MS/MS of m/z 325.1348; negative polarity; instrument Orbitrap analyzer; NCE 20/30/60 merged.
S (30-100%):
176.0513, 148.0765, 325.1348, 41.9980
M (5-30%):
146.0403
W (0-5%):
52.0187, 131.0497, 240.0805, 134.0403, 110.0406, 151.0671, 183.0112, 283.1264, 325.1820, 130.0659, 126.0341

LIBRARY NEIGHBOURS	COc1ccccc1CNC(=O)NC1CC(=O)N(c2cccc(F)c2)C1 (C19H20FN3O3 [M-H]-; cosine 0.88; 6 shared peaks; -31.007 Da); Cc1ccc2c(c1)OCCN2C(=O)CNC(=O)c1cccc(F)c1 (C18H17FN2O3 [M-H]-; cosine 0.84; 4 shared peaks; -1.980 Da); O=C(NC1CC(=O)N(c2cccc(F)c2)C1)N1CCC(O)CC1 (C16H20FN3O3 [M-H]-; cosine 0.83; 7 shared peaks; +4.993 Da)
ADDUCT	[M-H]-
FORMULA	C19H19FN2O2
PRECURSOR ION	C19H18FN2O2-
DIAGNOSTIC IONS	41.9980 = cyanate
SMILES	c1(F)ccc(N2CC(NC(=O)CCc3ccccc3)CC2=O)cc1
